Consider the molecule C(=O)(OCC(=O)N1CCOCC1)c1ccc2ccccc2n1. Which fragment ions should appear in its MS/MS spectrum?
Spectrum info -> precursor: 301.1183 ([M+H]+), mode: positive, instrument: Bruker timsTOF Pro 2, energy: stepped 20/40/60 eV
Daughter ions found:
77.039 -> 2 (C6H5+)
86.060 -> 2 (C4H8NO+)
100.076 -> 12 (C5H10NO+)
101.039 -> 7
128.050 -> 100 (C9H6N+)
156.045 -> 13 (C10H6NO+)
214.051 -> 5 (C12H8NO3+)
301.119 -> 30 (C16H17N2O4+)
CCS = 166.5
